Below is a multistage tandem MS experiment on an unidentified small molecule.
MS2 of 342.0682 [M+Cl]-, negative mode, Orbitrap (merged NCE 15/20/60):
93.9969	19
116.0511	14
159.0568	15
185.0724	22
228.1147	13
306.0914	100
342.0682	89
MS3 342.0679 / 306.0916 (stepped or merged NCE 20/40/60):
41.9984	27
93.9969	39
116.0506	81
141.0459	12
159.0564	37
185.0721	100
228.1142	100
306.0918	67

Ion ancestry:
C14H17ClN3O3S-, minus ClH gives C14H16N3O3S-
1. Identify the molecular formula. C14H17N3O3S
2. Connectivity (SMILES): CS(=O)(=O)N1CCN(C(=O)c2cccc3cc[nH]c23)CC1
